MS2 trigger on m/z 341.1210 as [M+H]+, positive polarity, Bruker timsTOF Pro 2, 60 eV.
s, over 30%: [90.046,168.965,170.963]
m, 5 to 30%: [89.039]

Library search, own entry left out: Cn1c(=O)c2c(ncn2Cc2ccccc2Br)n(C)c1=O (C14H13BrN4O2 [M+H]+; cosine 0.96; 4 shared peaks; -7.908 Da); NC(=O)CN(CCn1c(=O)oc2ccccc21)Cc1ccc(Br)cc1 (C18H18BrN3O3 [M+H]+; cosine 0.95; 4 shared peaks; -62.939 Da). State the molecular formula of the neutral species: C16H25BrN2O. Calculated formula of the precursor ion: C16H26BrN2O+. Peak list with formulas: 168.965 C7H6Br+; 90.046 C7H6+; 89.039 C7H5+. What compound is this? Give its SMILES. CCC(CO)NC1CCN(Cc2ccccc2Br)CC1.
